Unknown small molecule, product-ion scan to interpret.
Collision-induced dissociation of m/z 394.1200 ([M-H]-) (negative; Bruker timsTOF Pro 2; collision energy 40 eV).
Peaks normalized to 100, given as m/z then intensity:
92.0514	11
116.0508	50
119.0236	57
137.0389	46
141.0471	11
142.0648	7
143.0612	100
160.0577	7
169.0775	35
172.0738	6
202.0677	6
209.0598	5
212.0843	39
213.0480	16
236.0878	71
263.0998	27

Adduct [M-H]- -> M = 394.1200 + 1.0073 = 395.1273 Da
Formula: C21H18FN3O4, -2.2 ppm, RDBE 14 (one of 144 candidates at 10 ppm).
The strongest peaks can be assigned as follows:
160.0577 C10H7FN-, loss of C11H10N2O4
143.0612 C9H7N2-, loss of C12H10FNO4
142.0648 C10H8N-, loss of C11H9FN2O4
116.0508 C8H6N-, loss of C13H11FN2O4
Conclusion: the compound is O=C(O)c1cc(C(=O)N2CCOC(c3cccc(F)c3)C2)n(-c2ccccc2)n1, formula C21H18FN3O4.
